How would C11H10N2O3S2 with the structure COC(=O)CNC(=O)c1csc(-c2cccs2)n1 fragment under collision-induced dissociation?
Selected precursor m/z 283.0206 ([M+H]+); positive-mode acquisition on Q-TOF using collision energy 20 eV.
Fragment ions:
193.973 (999), 211.984 (52), 223.000 (677), 237.016 (125), 250.995 (61), 265.010 (32), 283.021 (122)
